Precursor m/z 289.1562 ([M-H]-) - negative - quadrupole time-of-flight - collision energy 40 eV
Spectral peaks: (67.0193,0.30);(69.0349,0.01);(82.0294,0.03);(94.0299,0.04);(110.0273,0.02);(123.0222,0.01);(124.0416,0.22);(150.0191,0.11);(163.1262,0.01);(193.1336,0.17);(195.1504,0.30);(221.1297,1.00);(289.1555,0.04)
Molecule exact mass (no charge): 290.1630. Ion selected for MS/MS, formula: C16H21N2O3-. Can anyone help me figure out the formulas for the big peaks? 221.1297 C12H17N2O2-, 195.1504 C11H19N2O-, 193.1336 C11H17N2O-, 124.0416 C6H6NO2-, 67.0193 C4H3O-. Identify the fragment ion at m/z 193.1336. C11H17N2O-. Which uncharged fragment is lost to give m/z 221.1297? C4H4O. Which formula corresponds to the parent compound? C16H22N2O3. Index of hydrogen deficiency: 7. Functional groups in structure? amide; furan. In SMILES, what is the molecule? CC(NC(=O)CNC(=O)c1ccoc1)C1CC2CCC1C2. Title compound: N-(1-{bicyclo[2.2.1]heptan-2-yl}ethyl)-2-[(furan-3-yl)formamido]acetamide.
